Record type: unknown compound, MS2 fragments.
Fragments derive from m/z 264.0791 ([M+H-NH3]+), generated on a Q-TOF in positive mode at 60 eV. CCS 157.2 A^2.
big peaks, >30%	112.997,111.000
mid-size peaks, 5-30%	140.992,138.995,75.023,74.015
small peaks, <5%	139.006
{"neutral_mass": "280.0979", "precursor_ion": "C14H15ClNO2+", "fragments": "138.995 C7H4ClO+; 111.000 C6H4Cl+; 75.023 C6H3+", "formula": "C14H17ClN2O2", "rdbe": "7", "groups": "amide, benzene ring, piperidine, aryl chloride", "smiles": "NC(=O)CC1CCCCN1C(=O)c1cccc(Cl)c1"}
